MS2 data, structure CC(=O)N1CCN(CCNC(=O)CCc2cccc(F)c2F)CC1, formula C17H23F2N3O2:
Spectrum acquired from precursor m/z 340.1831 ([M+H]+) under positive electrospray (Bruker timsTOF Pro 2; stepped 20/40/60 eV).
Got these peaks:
(101.039; 4); (113.109; 3) C6H13N2+; (121.045; 4); (127.036; 16) C7H5F2+; (141.052; 30) C8H7F2+; (168.063; 3) C9H8F2N+; (212.089; 100) C11H12F2NO+; (340.184; 71) C17H24F2N3O2+
